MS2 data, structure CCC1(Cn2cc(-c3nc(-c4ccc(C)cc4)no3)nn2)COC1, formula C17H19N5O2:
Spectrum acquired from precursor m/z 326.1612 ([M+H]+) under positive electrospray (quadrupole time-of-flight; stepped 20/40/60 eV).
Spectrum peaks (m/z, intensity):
(69.0703 20) / (79.0549 12) / (81.0704 23) / (91.0548 37) / (99.0812 43) / (108.0816 11) / (110.0971 8) / (118.0656 14) / (126.0925 14) / (133.0771 78) / (145.0768 11) / (153.1024 8) / (159.0560 16) / (166.0868 8) / (181.0987 8) / (194.0934 100) / (200.0824 55) / (268.1456 11) / (298.1554 9) / (326.1610 21)
